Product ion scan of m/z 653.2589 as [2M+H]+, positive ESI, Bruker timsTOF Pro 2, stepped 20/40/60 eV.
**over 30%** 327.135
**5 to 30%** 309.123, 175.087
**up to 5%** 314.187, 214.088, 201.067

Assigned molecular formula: C18H18N2O4. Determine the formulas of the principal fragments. 327.135 C18H19N2O4+, 309.123 C18H17N2O3+, 201.067 C11H9N2O2+, 175.087 C10H11N2O+. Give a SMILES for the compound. O=C(O)C1CC=CCC1C(=O)Nc1ccc2oc(C3CC3)nc2c1.
